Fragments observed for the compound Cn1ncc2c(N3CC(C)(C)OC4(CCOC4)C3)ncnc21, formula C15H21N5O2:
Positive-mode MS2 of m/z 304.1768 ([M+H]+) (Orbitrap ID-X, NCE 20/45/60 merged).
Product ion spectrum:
304.1767 (100), 286.1663 (7), 232.1194 (5), 216.1247 (4), 204.1246 (9), 202.1089 (3), 200.0933 (4), 188.0933 (6), 174.0777 (5), 162.0775 (15), 150.0776 (5), 135.0666 (3), 133.0510 (3), 83.0491 (28), 70.0651 (3), 55.0542 (22)
